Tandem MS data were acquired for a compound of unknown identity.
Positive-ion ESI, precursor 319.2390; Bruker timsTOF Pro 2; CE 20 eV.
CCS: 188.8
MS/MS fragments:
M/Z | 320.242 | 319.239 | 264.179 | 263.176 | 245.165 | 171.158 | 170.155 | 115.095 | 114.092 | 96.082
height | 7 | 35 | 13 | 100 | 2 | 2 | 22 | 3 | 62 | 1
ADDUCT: [M+H]+
NEUTRAL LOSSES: C4H8 (butene) to 263.176
FORMULA: C19H30N2O2
RDBE: 6
SMILES: CCc1ccc(NC(=O)C(C)N2CCC(OC(C)(C)C)C2)cc1
